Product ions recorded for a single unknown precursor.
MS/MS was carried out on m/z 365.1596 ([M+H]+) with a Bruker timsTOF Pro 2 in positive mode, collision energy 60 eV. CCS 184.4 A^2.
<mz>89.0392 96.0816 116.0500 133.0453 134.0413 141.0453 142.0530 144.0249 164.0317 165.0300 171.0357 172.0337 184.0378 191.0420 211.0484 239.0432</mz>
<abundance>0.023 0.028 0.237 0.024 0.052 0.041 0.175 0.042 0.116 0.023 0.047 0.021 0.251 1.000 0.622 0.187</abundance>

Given [M+H]+, one obtains M = 365.1596 - 1.0073 = 364.1523 Da.
Of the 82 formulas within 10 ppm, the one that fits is C18H19F3N4O (+3.4 ppm, RDBE 10).
Peak-by-peak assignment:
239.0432 C11H6F3N2O+, loss of C7H14N2
211.0484 C10H6F3N2+, loss of C8H14N2O
191.0420 C10H5F2N2+, loss of C8H15FN2O
142.0530 C9H6N2+, loss of C9H14F3N2O
116.0500 C8H6N+, loss of C10H14F3N3O
Annotation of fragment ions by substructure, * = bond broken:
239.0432 *C(=O)c1cccc(-n2nccc2C(F)(F)F)c1
211.0484 *c1cccc(-n2nccc2C(F)(F)F)c1
142.0530 *c1cccc(-n2nccc2*)c1
Conclusion: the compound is O=C(c1cccc(-n2nccc2C(F)(F)F)c1)N1CCN2CCCC2C1, formula C18H19F3N4O.
